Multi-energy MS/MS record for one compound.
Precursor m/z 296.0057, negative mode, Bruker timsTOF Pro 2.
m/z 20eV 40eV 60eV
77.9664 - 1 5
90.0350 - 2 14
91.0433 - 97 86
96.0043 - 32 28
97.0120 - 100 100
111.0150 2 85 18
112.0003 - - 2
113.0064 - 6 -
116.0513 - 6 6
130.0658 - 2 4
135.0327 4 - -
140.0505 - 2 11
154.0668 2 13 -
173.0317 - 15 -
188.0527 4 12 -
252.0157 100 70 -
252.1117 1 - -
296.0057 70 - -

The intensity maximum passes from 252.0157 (C11H10NO2S2-) at low energy to 97.0120 (C5H5S-) at high energy.
{"adduct": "[M-H]-", "formula": "C12H11NO4S2", "smiles": "Cc1ccc(S(=O)(=O)Nc2ccccc2C(=O)O)s1"}
